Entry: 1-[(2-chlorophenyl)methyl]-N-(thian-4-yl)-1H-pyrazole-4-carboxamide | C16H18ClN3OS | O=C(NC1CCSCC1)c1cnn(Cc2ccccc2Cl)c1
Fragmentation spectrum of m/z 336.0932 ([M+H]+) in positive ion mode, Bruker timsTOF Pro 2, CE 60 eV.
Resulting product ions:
Minor (≤ 5 %) | 89.0423 [C4H9S+]
Intermediate (5–30 %) | 89.0388 [C7H5+],99.0006
Dominant (> 30 %) | 125.0159 [C7H6Cl+]
